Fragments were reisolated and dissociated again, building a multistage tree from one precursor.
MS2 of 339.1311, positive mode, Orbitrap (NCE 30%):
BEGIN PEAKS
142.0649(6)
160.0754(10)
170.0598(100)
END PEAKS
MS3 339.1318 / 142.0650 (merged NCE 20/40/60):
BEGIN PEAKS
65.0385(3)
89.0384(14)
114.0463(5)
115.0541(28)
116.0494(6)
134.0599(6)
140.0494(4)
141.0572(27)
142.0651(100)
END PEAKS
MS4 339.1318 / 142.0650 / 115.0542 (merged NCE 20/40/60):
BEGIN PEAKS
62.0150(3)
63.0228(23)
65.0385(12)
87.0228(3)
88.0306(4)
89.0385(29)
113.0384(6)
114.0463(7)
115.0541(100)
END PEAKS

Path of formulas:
C17H18F3N2O2+, minus C7H10F3NO2 gives C10H8N+, minus CHN gives C9H7+
1. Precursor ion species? [M+H]+
2. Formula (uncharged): C17H17F3N2O2
3. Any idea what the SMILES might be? O=C(Cc1cccc2cccnc12)N1CCC(O)(C(F)(F)F)CC1
